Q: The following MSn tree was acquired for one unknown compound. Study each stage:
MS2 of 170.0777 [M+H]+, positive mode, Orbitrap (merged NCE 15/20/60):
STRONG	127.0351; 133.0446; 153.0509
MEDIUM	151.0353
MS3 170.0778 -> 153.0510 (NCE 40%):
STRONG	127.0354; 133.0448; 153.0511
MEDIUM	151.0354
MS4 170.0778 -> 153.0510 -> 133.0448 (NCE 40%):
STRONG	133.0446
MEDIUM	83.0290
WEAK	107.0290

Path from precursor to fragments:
C9H10F2N+ -(H3N)-> C9H7F2+ -(FH)-> C9H6F+
{"formula": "C9H9F2N", "smiles": "NC1CC1c1ccc(F)c(F)c1"}
